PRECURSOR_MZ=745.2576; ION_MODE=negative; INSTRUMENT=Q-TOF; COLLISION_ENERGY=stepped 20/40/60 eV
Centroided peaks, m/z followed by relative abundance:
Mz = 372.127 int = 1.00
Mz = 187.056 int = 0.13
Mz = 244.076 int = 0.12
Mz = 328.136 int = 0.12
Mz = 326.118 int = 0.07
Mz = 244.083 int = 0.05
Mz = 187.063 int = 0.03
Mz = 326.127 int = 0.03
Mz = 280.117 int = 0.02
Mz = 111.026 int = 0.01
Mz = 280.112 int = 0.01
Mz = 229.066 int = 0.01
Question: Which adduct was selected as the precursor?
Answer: [2M-H]-
Question: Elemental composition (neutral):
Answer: C20H20FNO5
Question: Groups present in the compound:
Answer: carboxylic acid, amide, benzene ring, aryl fluoride
Question: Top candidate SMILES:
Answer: c1(Oc2ccc(C(=O)N(CC(=O)O)C3CCOCC3)cc2)cccc(F)c1
